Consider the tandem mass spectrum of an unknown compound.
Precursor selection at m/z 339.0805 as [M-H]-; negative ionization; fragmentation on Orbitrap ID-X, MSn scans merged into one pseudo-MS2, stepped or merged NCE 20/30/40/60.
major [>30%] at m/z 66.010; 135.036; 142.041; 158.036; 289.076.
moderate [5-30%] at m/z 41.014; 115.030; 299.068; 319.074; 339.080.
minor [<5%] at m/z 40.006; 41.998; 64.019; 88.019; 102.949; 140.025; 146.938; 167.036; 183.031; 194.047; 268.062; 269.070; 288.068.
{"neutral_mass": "340.0884", "precursor_ion": "C16H9F2N6O-", "fragments": "319.074 C16H8FN6O-, 299.068 C16H7N6O-", "neutral_losses": "FH (hydrogen fluoride) to 319.074", "formula": "C16H10F2N6O", "rdbe": "14", "class": "Benzenoids > Benzene and substituted derivatives > Aniline and substituted anilines", "groups": "aniline nitrogen; benzene ring; aryl fluoride", "smiles": "Fc1ccccc1Nc1nc2nonc2nc1Nc1ccccc1F"}
